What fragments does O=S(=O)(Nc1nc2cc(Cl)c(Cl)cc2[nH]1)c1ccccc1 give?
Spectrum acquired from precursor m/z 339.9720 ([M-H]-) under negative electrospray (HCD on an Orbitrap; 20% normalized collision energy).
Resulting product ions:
strong (>30%): 339.9700 | medium (5-30%): 141.0008; 276.0085; 198.9700
